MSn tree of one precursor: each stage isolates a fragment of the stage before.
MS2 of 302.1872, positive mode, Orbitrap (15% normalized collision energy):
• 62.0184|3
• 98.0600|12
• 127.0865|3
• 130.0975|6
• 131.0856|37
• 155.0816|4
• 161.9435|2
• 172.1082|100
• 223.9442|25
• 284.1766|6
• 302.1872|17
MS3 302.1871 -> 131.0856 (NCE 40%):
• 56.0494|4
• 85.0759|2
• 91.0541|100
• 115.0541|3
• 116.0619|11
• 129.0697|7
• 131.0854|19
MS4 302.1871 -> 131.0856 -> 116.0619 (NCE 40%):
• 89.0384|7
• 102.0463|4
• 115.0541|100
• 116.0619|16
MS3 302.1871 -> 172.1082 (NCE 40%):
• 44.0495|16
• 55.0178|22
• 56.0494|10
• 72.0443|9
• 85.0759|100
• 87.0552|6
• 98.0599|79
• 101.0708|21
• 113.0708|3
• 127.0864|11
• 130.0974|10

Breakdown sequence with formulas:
C17H24N3O2+ -(C7H13N3O2)-> C10H11+ -(CH3)-> C9H8+
C17H24N3O2+ -(C10H10)-> C7H14N3O2+
Q: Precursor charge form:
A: [M+H]+
Q: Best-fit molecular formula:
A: C17H23N3O2
Q: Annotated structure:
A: O=C1CCN(CC(=O)NC2CCCc3ccccc32)CCN1
